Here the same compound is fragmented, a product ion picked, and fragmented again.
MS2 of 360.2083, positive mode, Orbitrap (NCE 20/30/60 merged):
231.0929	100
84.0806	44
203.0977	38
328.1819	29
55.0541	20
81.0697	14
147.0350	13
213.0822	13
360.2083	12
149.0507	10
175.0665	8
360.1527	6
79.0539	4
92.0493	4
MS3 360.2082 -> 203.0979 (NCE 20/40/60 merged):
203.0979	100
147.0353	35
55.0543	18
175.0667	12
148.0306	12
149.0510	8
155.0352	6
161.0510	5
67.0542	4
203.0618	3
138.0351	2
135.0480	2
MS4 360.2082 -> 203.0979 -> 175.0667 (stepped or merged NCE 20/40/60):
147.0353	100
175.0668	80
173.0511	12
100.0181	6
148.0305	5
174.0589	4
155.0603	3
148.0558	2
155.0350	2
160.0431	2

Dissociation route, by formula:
C20H27FN3O2+ -(C8H15NO2)-> C12H12FN2+ -(C2H4)-> C10H8FN2+
{"adduct": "[M+H]+", "formula": "C20H26FN3O2", "smiles": "COC1CCCC1CNC(=O)C1CCN(c2ccc(C#N)cc2F)CC1"}
